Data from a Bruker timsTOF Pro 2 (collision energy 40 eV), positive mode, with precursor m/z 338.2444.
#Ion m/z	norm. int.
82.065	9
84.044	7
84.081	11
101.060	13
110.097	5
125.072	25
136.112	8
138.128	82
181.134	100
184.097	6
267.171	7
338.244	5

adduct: [M+H]+
candidate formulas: C15H32FN3O4 (-1.7 ppm), C18H31N3O3 (+1.7 ppm), C16H28FN7 (-5.6 ppm); 16 CHNOPSFCl formulas within 10 ppm
formula: C18H31N3O3
fragments: 267.171 C14H23N2O3+, 181.134 C10H17N2O+, 138.128 C9H16N+, 136.112 C9H14N+, 125.072 C6H9N2O+, 101.060 C5H9O2+, 84.081 C5H10N+, 82.065 C5H8N+
diagnostic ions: 84.081 = tetrahydropyridinium (piperidine type)
smiles: C=C(C)CN1CCC(NC(=O)N2CC(C)OC3(CCOC3)C2)CC1
